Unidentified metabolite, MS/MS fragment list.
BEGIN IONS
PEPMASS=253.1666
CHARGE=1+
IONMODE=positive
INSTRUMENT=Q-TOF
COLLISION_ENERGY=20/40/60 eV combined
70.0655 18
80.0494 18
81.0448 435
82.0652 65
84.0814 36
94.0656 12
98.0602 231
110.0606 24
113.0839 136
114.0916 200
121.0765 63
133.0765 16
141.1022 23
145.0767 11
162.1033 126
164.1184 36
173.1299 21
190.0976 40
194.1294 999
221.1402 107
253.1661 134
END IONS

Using [M+H]+, the arithmetic 253.1666 - 1.0073 gives 252.1593 Da for M.
Searched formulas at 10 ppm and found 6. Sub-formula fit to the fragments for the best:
C9H21FN4O3 -1.8 ppm, 58%
C12H20N4O2 +2.8 ppm, 98%
C10H25N2O3P -3.8 ppm, 16%
C7H21ClN8 +6.2 ppm, 42%
Formula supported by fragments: C12H20N4O2, +2.8 ppm, RDBE 5.
Explained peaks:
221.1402 C11H17N4O+, loss of methanol (CH4O)
194.1294 C10H16N3O+, loss of C2H5NO
162.1033 C9H12N3+, loss of C3H9NO2
114.0916 C6H12NO+, loss of C6H9N3O
98.0602 C5H8NO+, loss of C7H13N3O
82.0652 C5H8N+, loss of C7H13N3O2
81.0448 C4H5N2+, loss of C8H16N2O2
The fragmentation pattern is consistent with CNC(=O)C1(COC)CCCN1Cc1cc[nH]n1, formula C12H20N4O2.
Other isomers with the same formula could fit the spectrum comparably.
